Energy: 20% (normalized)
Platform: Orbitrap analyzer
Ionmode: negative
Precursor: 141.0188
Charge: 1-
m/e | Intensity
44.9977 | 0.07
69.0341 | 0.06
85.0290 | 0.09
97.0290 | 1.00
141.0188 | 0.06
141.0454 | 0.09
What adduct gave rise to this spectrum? [M-H]-
Which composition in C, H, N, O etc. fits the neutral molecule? C6H6O4
Which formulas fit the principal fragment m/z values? 97.0290 C5H5O2-, 69.0341 C4H5O-, 44.9977 CHO2-
Any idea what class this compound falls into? Fatty acids and conjugates
Predicted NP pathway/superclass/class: Fatty acids / Fatty Acids and Conjugates
Elucidated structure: O=C(O)C=CC=CC(=O)O
Common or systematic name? trans,trans-Muconic acid
Occurrence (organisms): Rhodococcus erythropolis
